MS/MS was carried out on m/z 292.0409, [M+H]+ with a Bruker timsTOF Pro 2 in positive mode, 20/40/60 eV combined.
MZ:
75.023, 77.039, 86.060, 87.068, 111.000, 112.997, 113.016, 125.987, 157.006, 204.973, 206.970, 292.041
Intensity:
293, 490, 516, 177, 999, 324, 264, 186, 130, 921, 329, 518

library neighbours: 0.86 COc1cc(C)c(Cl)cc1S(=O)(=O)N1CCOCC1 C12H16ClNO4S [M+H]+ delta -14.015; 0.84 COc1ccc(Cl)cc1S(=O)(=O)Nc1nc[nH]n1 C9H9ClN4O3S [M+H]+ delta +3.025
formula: C11H14ClNO4S
neutral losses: C4H9NO (morpholine) to 204.973
diagnostic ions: 77.039 = phenyl
groups: methoxy; sulfonamide; benzene ring; morpholine; aryl chloride
smiles: c1(S(=O)(=O)N2CCOCC2)cc(Cl)ccc1OC
